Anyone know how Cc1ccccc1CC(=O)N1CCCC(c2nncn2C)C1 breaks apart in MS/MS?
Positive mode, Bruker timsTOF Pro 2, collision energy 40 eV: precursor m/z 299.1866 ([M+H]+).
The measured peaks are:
Masse 70.065 Int. 0.02
Masse 77.039 Int. 0.02
Masse 97.064 Int. 0.02
Masse 98.071 Int. 0.06
Masse 105.070 Int. 0.43
Masse 110.072 Int. 0.13
Masse 136.087 Int. 0.03
Masse 138.103 Int. 1.00
Masse 150.103 Int. 0.10
Masse 158.097 Int. 0.02
Masse 167.130 Int. 0.52
Masse 198.128 Int. 0.02
Ion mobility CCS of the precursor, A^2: 168.7
